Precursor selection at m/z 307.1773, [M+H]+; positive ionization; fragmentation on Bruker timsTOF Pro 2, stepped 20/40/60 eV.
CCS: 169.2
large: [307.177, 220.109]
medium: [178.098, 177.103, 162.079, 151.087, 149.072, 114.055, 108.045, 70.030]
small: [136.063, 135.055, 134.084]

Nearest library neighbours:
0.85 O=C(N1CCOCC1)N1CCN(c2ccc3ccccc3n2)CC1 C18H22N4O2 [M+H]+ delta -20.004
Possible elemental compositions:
C15H22N4O3 (+2.7 ppm), C14H27ClN2O3 (-3.3 ppm), C10H22F4N4O2 (+7.0 ppm), C10H20F2N8O (-9.1 ppm); 16 CHNOPSFCl formulas within 10 ppm
Based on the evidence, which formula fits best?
C15H22N4O3
What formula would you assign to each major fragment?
220.109 C11H14N3O2+; 151.087 C8H11N2O+; 114.055 C5H8NO2+
What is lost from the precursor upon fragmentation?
C4H9NO (morpholine) to 220.109
Propose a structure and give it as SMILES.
COc1ccc(N2CCN(C(=O)N3CCOCC3)CC2)nc1
